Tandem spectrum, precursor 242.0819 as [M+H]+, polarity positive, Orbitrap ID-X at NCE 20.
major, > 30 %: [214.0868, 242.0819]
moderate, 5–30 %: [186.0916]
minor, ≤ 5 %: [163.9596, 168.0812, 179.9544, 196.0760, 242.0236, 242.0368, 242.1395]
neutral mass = 241.0739
formula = C14H11NO3
smiles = CC1(C)C(=O)NC2=C1C(=O)C(=O)c1ccccc12
